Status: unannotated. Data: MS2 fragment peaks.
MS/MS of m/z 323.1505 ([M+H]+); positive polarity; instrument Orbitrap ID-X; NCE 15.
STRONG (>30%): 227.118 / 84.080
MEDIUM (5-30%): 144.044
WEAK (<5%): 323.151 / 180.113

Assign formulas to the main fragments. 227.118 C14H15N2O+; 144.044 C9H6NO+; 84.080 C5H10N+. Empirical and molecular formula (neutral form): C18H18N4O2. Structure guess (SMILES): O=C(c1c[nH]c2ccccc12)N1CCCC(Oc2cccnn2)C1.
